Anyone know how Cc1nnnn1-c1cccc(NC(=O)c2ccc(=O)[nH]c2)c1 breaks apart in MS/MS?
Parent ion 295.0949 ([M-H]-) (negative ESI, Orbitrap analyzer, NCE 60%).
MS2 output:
M/Z	Rel. Int.	ion
41.9982	297	CNO-
93.0221	73	C5H3NO-
94.0297	1000	C5H4NO-
104.0382	59
119.0254	68	C6H3N2O-
131.0488	165
145.0648	73
146.0725	70
158.0361	269
172.0518	148
251.0577	122
